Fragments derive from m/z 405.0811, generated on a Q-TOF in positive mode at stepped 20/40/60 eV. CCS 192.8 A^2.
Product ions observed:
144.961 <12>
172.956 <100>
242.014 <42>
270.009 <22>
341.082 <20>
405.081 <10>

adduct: [M+H]+
formula: C17H22Cl2N2O3S
name: 1-(3,5-dichlorobenzoyl)-N-(4-methanesulfinylbutan-2-yl)pyrrolidine-2-carboxamide
smiles: c1(C(=O)N2CCCC2C(=O)NC(C)CCS(C)=O)cc(Cl)cc(Cl)c1
